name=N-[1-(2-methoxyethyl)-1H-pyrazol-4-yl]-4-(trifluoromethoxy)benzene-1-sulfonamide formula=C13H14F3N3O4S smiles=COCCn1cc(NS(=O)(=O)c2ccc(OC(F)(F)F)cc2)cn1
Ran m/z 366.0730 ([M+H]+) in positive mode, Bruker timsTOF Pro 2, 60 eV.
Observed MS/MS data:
(96.056 | 100)
(108.056 | 36)
(69.045 | 35)
(95.030 | 26)
(81.045 | 20)
(86.060 | 19)
(82.053 | 18)
(140.082 | 10)
(75.023 | 6)
(208.990 | 4)
(83.048 | 4)
(82.041 | 3)
(123.036 | 3)
(59.050 | 2)
(189.027 | 2)
(161.023 | 2)
Ion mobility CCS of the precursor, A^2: 182.2
